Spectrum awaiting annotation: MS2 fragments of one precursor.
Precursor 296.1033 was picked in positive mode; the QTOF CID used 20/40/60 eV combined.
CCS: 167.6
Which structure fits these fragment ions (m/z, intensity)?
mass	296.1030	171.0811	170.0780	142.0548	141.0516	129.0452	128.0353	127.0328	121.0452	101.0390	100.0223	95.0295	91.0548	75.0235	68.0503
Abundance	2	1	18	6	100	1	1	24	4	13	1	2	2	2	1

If [M+H]+ is correct, the neutral compound is 296.1033 - 1.0073 = 295.0960 Da.
Note: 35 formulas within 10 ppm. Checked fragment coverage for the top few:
C9H13N9OS -1.2 ppm, 97%
C14H15F2N3S +1.9 ppm, 100%
C11H16F3N3OS -2.0 ppm, 92%
C11H14ClN7O +4.0 ppm, 96%
C16H16ClF2N +7.1 ppm, 99%
Given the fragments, C14H15F2N3S is the most plausible formula (+1.9 ppm; RDBE 8).
Main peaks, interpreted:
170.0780 C9H10F2N+, loss of C5H6N2S
141.0516 C8H7F2+, loss of C6H9N3S
127.0328 C5H7N2S+, loss of C9H9F2N
121.0452 C8H6F+, loss of C6H10FN3S
101.0390 C8H5+, loss of C6H11F2N3S
The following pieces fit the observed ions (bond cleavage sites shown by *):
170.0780 *CNCc1c(F)cc(C)cc1F
141.0516 *Cc1c(F)cc(C)cc1F
127.0328 *c1nnc(C2CC2)s1
Solution: [(5-cyclopropyl-1,3,4-thiadiazol-2-yl)methyl][(2,6-difluoro-4-methylphenyl)methyl]amine (C14H15F2N3S), SMILES c1c(C)cc(F)c(CNCc2nnc(C3CC3)s2)c1F.
